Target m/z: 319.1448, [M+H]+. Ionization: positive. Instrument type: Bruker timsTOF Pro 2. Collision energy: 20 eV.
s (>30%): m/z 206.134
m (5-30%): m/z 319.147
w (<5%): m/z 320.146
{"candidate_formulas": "C17H19FN2O3 (-1.4 ppm), C8H21F2N6O3P (-1.8 ppm), C10H24F2N4OS2 (+4.9 ppm); 45 CHNOPSFCl formulas within 10 ppm", "formula": "C17H19FN2O3", "fragments": "206.134 C13H17FN+", "smiles": "O=C(O)c1coc(CN2CCCCC2Cc2ccccc2F)n1", "name": "2-({2-[(2-fluorophenyl)methyl]piperidin-1-yl}methyl)-1,3-oxazole-4-carboxylic acid"}
